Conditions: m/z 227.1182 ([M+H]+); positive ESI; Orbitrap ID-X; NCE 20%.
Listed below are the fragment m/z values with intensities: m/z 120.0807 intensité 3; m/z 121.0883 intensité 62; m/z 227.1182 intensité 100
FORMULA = C14H14N2O
CLASS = Organic oxygen compounds > Organooxygen compounds > Carbonyl compounds
SMILES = CC(C)(C(=O)c1cccnc1)c1cccnc1
NAME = metyrapone
